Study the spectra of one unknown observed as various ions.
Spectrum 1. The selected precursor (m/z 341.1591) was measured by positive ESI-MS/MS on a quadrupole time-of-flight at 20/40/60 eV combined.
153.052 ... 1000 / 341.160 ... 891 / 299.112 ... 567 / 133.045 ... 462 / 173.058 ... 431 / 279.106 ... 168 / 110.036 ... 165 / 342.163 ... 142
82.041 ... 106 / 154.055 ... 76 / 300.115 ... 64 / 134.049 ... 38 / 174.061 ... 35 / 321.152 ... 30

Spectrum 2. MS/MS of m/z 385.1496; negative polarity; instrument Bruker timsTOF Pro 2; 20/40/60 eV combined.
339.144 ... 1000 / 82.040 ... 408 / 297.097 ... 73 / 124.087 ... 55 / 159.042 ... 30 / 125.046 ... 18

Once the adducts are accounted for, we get 340.1518 from 341.1591 as [M+H]+; 340.1514 from 385.1496 as [M+HCOO]-.
Which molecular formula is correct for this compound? C16H19F3N4O. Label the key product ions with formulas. from the [M+HCOO]- precursor, 339.144 C16H18F3N4O-; 297.097 C13H12F3N4O-; 124.087 C6H10N3-; 82.040 C3H4N3-. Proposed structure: c1(CC(=O)NCCc2ccc(C(F)(F)F)cc2)nncn1C(C)C. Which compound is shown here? 2-[4-(propan-2-yl)-4H-1,2,4-triazol-3-yl]-N-{2-[4-(trifluoromethyl)phenyl]ethyl}acetamide.
